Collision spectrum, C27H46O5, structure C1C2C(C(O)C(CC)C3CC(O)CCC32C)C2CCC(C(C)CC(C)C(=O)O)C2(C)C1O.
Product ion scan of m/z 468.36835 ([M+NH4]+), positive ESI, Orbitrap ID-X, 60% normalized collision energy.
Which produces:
81.06956:100 95.08524:98 107.08518:85 119.08532:78 133.10100:90 145.10107:88 147.11678:73 159.11670:79
